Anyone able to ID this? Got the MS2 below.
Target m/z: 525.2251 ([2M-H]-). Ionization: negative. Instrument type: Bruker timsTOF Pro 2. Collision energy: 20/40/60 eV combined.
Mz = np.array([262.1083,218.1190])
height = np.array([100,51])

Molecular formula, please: C14H17NO4. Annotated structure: CC1(CNC(=O)c2cccc(C(=O)O)c2)CCCO1.
